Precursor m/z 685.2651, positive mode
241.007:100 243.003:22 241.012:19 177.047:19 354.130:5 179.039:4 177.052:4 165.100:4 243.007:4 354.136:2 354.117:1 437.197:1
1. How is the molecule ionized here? [2M+Na]+
2. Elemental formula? C14H25N3O2S2
3. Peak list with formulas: 241.007 C7H10N2NaO2S2+
4. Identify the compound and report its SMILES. CCc1cnc(CCNS(=O)(=O)N2CC(C)CC(C)C2)s1
5. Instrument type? Bruker timsTOF Pro 2
6. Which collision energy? 60 eV
7. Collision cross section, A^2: 260.0
